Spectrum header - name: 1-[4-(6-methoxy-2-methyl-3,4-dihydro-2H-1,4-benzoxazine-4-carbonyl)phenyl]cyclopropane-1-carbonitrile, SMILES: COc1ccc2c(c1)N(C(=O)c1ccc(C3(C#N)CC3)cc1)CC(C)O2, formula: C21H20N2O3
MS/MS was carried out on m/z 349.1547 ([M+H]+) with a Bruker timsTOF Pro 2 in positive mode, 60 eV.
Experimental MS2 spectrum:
MZ = np.array([89.0389,115.0547,116.0521,140.0500,141.0577,142.0654,170.0620])
RelativeIntensity = np.array([66,999,258,119,216,179,113])
CCS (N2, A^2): 185.2
